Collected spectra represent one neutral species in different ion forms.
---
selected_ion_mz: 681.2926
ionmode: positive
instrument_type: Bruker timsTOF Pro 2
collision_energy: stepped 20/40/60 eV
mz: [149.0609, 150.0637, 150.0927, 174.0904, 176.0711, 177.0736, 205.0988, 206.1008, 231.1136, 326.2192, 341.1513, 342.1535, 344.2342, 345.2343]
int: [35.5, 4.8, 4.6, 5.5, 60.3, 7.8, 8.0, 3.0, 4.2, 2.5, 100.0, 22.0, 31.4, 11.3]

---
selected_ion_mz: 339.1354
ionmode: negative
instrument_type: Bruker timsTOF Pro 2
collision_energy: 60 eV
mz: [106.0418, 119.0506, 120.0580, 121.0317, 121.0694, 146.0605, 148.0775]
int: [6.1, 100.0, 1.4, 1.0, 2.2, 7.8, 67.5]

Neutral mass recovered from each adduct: 340.1427 from 681.2926 as [2M+H]+; 340.1427 from 339.1354 as [M-H]-.
FORMULA: C19H20N2O4
FRAGMENTS: from the [2M+H]+ precursor, 341.1513 C19H21N2O4+; 205.0988 C11H13N2O2+; 176.0711 C10H10NO2+; 174.0904 C11H12NO+; 149.0609 C9H9O2+
SMILES: O=C(NCc1ccc2c(c1)OCCO2)N1CCc2ccc(O)cc2C1
